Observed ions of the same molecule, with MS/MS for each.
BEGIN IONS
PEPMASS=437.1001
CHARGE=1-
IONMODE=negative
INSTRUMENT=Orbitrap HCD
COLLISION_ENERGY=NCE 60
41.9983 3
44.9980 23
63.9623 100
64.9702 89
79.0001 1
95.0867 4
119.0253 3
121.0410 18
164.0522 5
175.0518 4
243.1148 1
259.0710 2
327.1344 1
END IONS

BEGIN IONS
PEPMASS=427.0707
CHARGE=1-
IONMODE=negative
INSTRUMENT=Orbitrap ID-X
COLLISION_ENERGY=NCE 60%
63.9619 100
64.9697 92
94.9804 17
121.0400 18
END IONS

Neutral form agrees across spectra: 392.1019 from 437.1001 as [M+HCOO]-, 392.1013 from 427.0707 as [M+Cl]-.
Formula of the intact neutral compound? C16H19F3N2O4S. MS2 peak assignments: from the [M+HCOO]- precursor, 121.0410 C6H5N2O-, 119.0253 C6H3N2O-, 95.0867 C7H11-, 64.9702 HO2S-, 63.9623 O2S-. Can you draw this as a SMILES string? O=C(NCc1ccc(OCC(F)(F)F)nc1)C1CC12CCS(=O)(=O)CC2.
